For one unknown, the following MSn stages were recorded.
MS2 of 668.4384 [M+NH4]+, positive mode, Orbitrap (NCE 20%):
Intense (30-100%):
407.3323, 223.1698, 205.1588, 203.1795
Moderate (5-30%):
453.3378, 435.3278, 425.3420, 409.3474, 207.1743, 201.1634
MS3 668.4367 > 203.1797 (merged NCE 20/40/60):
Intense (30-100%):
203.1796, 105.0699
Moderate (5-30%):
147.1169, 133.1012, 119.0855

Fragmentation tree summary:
C36H62NO10+ -(C21H39NO10)-> C15H23+
Anyone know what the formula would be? C36H58O10. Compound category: Lipids and lipid-like molecules > Prenol lipids > Triterpenoids. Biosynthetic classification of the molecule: Terpenoids; Triterpenoids. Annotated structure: CC1(C)CCC2(C(=O)OC3OC(CO)C(O)C(O)C3O)CCC3(C)C(=CCC4C5(C)CC(O)C(O)C(C)(C)C5CCC43C)C2C1O. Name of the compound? Arjunetin. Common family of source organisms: Combretaceae.
